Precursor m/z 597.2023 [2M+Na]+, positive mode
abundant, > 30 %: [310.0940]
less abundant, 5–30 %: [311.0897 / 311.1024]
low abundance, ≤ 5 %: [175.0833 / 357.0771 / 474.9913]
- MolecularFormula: C18H13N3O
- Notes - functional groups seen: amide; benzene ring; pyridine; indole
- Suggested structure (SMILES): c12ccc(NC(=O)c3cccc4[nH]ccc34)cc1cccn2
- Instrument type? Bruker timsTOF Pro 2
- CE: 20/40/60 eV combined
- CCS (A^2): 242.2
